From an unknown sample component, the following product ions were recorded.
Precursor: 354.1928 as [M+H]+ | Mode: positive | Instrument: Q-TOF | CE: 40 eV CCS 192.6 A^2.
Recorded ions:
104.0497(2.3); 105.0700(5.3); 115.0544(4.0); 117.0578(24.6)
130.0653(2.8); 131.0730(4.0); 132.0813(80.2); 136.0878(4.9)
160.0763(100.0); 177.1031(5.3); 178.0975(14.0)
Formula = C19H23N5O2
Rdbe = 11
Smiles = Cc1nc(C2CC2)ccc1C(=O)NC1CCC(=O)NC1c1ccnn1C
